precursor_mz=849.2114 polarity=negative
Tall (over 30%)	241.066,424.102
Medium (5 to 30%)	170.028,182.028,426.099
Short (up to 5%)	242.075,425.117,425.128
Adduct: [2M-H]-
Formula: C18H23N3O5S2
Fragments: 182.028 C8H8NO2S-, 170.028 C7H8NO2S-
Smiles: Cc1ccc(S(=O)(=O)NCCC(=O)NCCc2ccc(S(N)(=O)=O)cc2)cc1
Instrument: Bruker timsTOF Pro 2
Collision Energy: stepped 20/40/60 eV
Ccs: 265.1
